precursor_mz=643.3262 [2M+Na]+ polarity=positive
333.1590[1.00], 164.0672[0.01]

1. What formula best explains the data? C19H22N2O2
2. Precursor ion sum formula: C38H44N4NaO4+
3. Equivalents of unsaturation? 10
4. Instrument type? Bruker timsTOF Pro 2
5. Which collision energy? 60 eV
6. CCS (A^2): 257.2
